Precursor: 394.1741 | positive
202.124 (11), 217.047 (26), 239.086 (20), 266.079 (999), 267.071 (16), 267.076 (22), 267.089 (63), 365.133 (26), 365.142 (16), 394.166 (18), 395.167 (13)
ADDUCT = [M+Na]+
NEUTRAL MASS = 371.1845
CANDIDATE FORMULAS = C20H25N3O4 (+1.0 ppm), C20H25F4NO (-6.3 ppm), C17H29N3O4S (-8.1 ppm), C15H23F2N7O2 (-8.8 ppm); 61 CHNOPSFCl formulas within 10 ppm
FORMULA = C20H25N3O4
SMILES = CCOc1cc2c(c3[nH]c(C(=O)N4CCC(C(N)=O)CC4)cc13)OC(C)C2
INSTRUMENT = Bruker timsTOF Pro 2
COLLISION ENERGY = 40 eV
CCS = 205.4
